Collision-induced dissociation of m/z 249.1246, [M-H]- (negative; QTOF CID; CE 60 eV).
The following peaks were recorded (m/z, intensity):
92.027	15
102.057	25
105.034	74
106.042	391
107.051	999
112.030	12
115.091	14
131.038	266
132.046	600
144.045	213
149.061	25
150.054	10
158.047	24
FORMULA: C13H18N2O3
SMILES: CCC(NC(=O)c1cccc(C)c1O)C(=O)NC
